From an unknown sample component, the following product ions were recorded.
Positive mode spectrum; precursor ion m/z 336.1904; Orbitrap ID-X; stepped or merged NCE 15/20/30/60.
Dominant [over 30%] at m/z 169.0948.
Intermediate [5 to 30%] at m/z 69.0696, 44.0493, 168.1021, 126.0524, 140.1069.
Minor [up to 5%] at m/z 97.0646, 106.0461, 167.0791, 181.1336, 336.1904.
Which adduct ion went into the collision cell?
[M+H]+
Label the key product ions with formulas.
169.0948 C6H12F3N2+, 69.0696 C5H9+, 44.0493 C2H6N+
Give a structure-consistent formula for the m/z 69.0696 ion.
C5H9+
Which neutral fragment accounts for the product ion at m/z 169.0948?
C9H13NO2
Formula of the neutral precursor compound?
C15H24F3N3O2
Resolved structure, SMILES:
CC(NC(=O)C1CCCC1)C(=O)N1CCN(CC(F)(F)F)CC1
